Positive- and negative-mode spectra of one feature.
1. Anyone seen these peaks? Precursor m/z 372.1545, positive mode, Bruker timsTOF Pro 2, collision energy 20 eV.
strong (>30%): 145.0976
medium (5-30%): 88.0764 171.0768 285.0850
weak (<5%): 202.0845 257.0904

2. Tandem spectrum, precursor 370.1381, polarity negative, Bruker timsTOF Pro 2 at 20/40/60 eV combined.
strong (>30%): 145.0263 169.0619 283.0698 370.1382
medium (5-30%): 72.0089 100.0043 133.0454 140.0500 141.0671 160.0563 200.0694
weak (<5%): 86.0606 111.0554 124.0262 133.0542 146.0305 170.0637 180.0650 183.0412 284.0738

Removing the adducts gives 371.1472 from 372.1545 as [M+H]+, 371.1454 from 370.1381 as [M-H]-.
Question: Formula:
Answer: C17H20F3N3O3
Question: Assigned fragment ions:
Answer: from the [M+H]+ precursor, 285.0850 C13H12F3N2O2+; 202.0845 C10H11F3N+; 171.0768 C7H11N2O3+; 145.0976 C6H13N2O2+; 88.0764 C4H10NO+
Question: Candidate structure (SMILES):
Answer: O=C(NCC(=O)N1CCOCC1)NC1CC1c1ccccc1C(F)(F)F
